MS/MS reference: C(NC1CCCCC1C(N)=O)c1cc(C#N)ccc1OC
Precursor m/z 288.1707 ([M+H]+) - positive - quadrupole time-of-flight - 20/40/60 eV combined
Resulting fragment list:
m/z          Intensity
=========================
116.0498     100
146.0606     85
288.1711     56
89.0386      44
271.1444     24
118.0648     8
91.0542      4
144.0543     4
CCS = 171.8
